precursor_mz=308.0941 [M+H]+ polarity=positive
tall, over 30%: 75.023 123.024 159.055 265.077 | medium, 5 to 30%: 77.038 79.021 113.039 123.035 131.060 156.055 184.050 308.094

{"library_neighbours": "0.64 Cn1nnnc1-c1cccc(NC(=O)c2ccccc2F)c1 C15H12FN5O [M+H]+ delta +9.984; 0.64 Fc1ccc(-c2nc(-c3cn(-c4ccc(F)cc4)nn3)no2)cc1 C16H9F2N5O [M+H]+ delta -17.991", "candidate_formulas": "C12H15F2NO6 (+0.3 ppm), C16H10FN5O (-0.4 ppm), C8H12ClF2N9 (-1.3 ppm), C10H15ClF5N3 (-2.1 ppm), C13H16F3NO2S (+4.7 ppm); 24 CHNOPSFCl formulas within 5 ppm", "formula": "C16H10FN5O", "fragments": "77.038 C6H5+; 75.023 C6H3+", "smiles": "Fc1ccccc1-c1oncc1-c1nnnn1-c1ccccc1", "instrument": "Orbitrap ID-X, MSn scans merged into one pseudo-MS2", "collision_energy": "merged NCE 20/30/40/60"}
